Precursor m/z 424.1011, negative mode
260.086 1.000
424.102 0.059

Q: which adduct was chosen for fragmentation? [M+HCOO]-. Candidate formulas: C10H23Cl2N5O6 (+0.9 ppm), C17H21N3O3S2 (+1.2 ppm), C15H26NO4PS2 (-3.1 ppm), C12H28Cl2N3O2PS (+3.2 ppm), C10H15F6N7S (+4.0 ppm); 131 CHNOPSFCl formulas within 10 ppm. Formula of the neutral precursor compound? C17H21N3O3S2. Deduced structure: Cc1nc2cc(C(=O)N3CCSCC3)ccc2n1C1CCS(=O)(=O)C1. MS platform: Bruker timsTOF Pro 2. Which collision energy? 20 eV. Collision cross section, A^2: 204.9.
